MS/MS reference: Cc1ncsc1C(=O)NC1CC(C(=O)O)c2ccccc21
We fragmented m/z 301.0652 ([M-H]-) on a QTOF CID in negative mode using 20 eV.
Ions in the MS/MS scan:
# intense, >30%
98.0074 [C4H4NS-], 257.0757 [C14H13N2OS-]
# moderate, 5-30%
70.9974, 130.0656 [C9H8N-], 141.0124 [C5H5N2OS-], 158.0611 [C10H8NO-], 301.0654 [C15H13N2O3S-]
CCS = 168.9
